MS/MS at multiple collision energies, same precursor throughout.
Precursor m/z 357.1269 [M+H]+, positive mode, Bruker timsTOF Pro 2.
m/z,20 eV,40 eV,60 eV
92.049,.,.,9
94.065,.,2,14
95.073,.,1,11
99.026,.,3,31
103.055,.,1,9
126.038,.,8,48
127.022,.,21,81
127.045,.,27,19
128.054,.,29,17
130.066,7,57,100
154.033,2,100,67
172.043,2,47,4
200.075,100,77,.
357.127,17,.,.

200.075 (C9H14NO2S+) is most intense at low collision energy but is overtaken by 130.066 (C9H8N+) at high collision energy.
Question: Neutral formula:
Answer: C19H20N2O3S
Question: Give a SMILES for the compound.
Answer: CCOC(=O)c1c(NC(=O)Cc2c[nH]c3ccccc23)sc(C)c1C
